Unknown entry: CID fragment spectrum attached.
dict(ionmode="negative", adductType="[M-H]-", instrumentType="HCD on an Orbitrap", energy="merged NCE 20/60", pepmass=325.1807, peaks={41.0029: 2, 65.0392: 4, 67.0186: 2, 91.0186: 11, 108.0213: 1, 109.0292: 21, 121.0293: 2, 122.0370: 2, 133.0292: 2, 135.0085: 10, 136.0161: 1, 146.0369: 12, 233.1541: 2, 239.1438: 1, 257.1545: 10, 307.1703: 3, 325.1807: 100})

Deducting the [M-H]- adduct from the precursor gives 325.1807 + 1.0073 = 326.1880 Da.
The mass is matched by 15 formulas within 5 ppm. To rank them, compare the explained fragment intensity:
C21H26O3 -0.7 ppm, 100%
C16H27ClN4O +2.0 ppm, 96%
C15H27N4O2P +2.5 ppm, 88%
C18H27FO4 -4.2 ppm, 87%
Fragment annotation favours C21H26O3, with a -0.7 ppm error and RDBE of 9.
Peak-by-peak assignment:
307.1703 C21H23O2-, loss of water (H2O)
146.0369 C9H6O2-, loss of C12H19O
135.0085 C7H3O3-, loss of C14H22
109.0292 C6H5O2-, loss of C15H20O
91.0186 C6H3O-, loss of C15H22O2
65.0392 C5H5-, loss of C16H20O3
Bond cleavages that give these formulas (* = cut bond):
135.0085 *C(=O)c1c(O)cccc1O
109.0292 *c1c(O)cccc1O
Thus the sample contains Malabaricone a (C21H26O3), drawn as O=C(CCCCCCCCc1ccccc1)c1c(O)cccc1O.
